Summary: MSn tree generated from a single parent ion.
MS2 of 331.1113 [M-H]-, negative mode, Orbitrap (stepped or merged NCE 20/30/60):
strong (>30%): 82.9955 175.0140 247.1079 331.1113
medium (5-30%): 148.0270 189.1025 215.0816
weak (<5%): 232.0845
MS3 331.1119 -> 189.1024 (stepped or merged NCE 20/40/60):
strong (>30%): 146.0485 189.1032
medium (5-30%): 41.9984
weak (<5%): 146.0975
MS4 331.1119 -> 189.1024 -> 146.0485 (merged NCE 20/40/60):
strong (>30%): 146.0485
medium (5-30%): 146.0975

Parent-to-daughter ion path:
C17H19N2O3S- -(C6H6O2S)-> C11H13N2O- -(C3H7)-> C8H6N2O-
Formula	C17H20N2O3S
Smiles	CCCCC(=O)Nc1ccc(NC(=O)c2cccs2)cc1OC
